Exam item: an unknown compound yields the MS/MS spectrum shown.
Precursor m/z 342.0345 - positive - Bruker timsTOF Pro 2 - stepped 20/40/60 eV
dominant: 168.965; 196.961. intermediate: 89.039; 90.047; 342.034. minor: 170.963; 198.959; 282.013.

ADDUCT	[M+H]+
FORMULA	C14H16BrNO4
SMILES	Brc1ccc(C(=O)N2CCOC(C(=O)OC)C2)cc1C
